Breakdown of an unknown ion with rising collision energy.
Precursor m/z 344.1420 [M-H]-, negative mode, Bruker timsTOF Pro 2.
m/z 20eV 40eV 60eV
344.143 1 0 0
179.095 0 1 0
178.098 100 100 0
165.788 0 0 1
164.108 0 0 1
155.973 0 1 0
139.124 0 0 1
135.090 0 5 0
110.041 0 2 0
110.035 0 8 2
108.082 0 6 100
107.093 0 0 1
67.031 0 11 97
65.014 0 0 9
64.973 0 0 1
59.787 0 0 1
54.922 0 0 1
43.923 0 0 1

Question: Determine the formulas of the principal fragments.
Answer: 178.098 C9H12N3O-; 67.031 C3H3N2-
Question: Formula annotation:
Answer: C18H20FN3O3
Question: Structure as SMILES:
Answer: O=C(NCC(C(=O)O)c1ccc(F)cc1)c1ccnn1C1CCCC1
